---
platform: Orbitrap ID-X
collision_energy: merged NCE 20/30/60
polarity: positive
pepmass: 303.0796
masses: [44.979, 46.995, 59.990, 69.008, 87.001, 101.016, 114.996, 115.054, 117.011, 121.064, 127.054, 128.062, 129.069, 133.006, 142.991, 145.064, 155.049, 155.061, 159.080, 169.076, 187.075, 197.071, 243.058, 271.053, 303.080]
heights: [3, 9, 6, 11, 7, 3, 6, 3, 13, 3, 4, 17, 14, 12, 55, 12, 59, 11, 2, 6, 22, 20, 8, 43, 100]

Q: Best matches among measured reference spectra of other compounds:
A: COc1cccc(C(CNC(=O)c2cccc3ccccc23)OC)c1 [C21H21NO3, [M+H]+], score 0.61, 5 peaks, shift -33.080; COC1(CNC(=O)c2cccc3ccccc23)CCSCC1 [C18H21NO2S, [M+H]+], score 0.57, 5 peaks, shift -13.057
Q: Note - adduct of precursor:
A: [M+H]+
Q: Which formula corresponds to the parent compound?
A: C15H14N2O3S
Q: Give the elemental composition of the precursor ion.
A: C15H15N2O3S+
Q: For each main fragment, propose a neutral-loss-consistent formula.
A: 271.053 C14H11N2O2S+; 197.071 C12H9N2O+; 187.075 C12H11O2+; 155.061 C10H7N2+; 145.064 C10H9O+; 129.069 C10H9+; 128.062 C10H8+; 117.011 C3H5N2OS+
Q: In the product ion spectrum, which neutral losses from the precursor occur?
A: CH4O (methanol) to 271.053
Q: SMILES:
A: COC(=O)C1=C(C)N=C2SCC(=O)N2C1c1ccccc1
